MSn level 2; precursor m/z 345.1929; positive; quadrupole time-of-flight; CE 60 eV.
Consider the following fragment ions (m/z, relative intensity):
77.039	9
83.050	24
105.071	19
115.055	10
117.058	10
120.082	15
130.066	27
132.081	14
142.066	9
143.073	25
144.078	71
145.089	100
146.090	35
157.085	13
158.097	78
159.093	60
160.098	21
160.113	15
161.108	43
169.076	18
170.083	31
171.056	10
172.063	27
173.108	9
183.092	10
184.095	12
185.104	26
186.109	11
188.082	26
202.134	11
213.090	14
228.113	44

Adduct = [M+H]+
Formula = C18H24N4O3
Smiles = Cc1cc(C)cc(-n2nc(NC(=O)NCC3(O)CCOC3)cc2C)c1
